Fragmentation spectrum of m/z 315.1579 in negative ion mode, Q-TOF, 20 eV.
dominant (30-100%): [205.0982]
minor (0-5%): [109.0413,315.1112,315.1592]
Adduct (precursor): [M-H]-. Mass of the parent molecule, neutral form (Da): 316.1648. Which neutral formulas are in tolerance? C15H20N6O2 (+1.3 ppm), C12H24ClF3N4 (+3.2 ppm), C9H22F2N6O4 (-6.0 ppm), C16H29O2PS (+8.2 ppm); 31 CHNOPSFCl formulas within 10 ppm. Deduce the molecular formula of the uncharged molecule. C15H20N6O2. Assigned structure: CC1(C)CC1C(=O)Nc1ncccc1OCCCc1nn[nH]n1.
